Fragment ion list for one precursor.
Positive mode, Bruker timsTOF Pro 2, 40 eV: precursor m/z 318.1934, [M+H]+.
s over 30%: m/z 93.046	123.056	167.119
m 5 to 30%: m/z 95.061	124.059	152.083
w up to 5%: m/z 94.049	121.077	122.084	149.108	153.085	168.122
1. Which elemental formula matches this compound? C16H23N5O2
2. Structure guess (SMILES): COc1nccnc1CNCC1CCCOC1c1ccnn1C
